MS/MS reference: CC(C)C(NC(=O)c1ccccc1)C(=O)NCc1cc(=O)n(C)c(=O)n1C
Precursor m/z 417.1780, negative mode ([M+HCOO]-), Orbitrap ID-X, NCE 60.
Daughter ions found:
(139.052 100) (41.998 38) (82.030 26) (111.057 12) (160.041 11) (120.046 9) (202.088 8) (141.067 8)
